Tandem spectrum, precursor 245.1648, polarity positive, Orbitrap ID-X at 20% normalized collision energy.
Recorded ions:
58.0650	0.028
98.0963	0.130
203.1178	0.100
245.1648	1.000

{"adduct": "[M+H]+", "formula": "C15H20N2O", "precursor_ion": "C15H21N2O+", "smiles": "C=CCCN1CC2CC(C1)c1cccc(=O)n1C2", "name": "Rhombifoline", "main_family": "Fabaceae"}
